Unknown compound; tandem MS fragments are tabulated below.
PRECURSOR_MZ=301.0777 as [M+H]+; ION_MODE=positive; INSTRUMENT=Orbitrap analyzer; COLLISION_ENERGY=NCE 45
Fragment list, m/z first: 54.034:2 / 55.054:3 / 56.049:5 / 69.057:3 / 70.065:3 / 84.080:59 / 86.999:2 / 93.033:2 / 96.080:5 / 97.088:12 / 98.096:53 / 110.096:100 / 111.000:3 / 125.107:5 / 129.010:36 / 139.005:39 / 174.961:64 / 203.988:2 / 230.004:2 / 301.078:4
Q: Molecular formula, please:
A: C13H17ClN2O2S
Q: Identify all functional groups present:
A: tertiary amine, sulfonamide, benzene ring, pyrrolidine, aryl chloride
Q: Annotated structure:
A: O=S(=O)(c1cccc(Cl)c1)N1CC(N2CCCC2)C1
